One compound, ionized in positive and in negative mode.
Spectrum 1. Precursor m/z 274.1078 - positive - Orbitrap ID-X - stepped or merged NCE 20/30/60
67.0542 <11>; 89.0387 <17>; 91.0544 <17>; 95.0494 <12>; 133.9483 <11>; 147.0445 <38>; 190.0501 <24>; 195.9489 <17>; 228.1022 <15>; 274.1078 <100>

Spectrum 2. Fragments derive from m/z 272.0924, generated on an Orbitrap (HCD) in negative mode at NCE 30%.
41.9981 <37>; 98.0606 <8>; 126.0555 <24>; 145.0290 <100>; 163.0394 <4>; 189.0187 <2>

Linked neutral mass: 273.1005 from 274.1078 as [M+H]+; 273.0997 from 272.0924 as [M-H]-
Question: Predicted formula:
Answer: C15H15NO4
Question: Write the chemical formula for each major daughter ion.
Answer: from the [M-H]- precursor, 145.0290 C9H5O2-, 126.0555 C6H8NO2-, 98.0606 C5H8NO-, 41.9981 CNO-
Question: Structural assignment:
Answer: O=C(NCC1(O)CCC1)c1cc(=O)c2ccccc2o1
Question: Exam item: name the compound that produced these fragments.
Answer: N-[(1-hydroxycyclobutyl)methyl]-4-oxo-4H-chromene-2-carboxamide
